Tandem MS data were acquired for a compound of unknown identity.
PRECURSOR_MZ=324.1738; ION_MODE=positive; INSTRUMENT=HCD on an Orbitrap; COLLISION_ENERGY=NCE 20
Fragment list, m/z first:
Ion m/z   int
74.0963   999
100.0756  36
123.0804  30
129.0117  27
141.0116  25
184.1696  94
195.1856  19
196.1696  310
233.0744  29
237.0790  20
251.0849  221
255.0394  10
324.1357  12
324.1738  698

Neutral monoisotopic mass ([M+H]+): 324.1738 - 1.0073 = 323.1665 Da
Exam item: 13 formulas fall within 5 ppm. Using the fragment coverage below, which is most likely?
C15H27ClFNO3 +0.5 ppm, 94%
C16H25N3O2S -0.7 ppm, 98%
C13H26FN3O3S -4.2 ppm, 83%
m/z 195.1856: C12H23N2+ (C16H25N3O2S); unassigned (C15H27ClFNO3).
Fragment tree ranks C16H25N3O2S first (-0.7 ppm, RDBE 6).
Formulas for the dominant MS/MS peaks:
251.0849 C12H15N2O2S+, loss of diethylamine (C4H11N)
196.1696 C12H22NO+, loss of C4H4N2OS
184.1696 C11H22NO+, loss of C5H4N2OS
123.0804 C8H11O+, loss of C8H15N3OS
100.0756 C5H10NO+, loss of C11H16N2OS
74.0963 C4H12N+, loss of C12H14N2O2S
Fragmentation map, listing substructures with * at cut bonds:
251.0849 *C(=O)CCC1CCN(C(=O)c2ccsn2)CC1
196.1696 *CCC(CC*)CCC(=O)N(CC)CC
100.0756 *C(=O)N(CC)CC
74.0963 *N(CC)CC
Compound: CCN(CC)C(=O)CCC1CCN(C(=O)c2ccsn2)CC1; Formula: C16H25N3O2S
